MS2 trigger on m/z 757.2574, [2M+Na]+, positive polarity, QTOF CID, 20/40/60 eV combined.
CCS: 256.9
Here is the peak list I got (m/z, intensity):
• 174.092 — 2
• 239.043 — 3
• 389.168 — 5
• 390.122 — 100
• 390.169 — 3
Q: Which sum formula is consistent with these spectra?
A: C20H18FN3O3
Q: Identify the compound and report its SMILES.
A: Cc1nc(COc2ccccc2C(=O)N2CCCc3ccc(F)cc32)no1
